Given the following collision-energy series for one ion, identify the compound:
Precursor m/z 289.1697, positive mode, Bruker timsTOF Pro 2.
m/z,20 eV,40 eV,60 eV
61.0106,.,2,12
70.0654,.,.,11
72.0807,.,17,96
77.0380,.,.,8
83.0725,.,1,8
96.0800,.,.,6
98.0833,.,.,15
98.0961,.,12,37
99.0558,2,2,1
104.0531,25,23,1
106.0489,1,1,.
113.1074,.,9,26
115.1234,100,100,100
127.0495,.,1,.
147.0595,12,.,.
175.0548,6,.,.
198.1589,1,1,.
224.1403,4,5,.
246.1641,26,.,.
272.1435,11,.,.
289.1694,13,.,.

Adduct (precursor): [M+H]+
Anyone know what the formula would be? C12H24N4O2S
Please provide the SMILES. N1(C)CCN(C(=O)C(CCSC)NC(N)=O)C(C)C1
Common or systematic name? [1-(2,4-dimethylpiperazin-1-yl)-4-(methylsulfanyl)-1-oxobutan-2-yl]urea
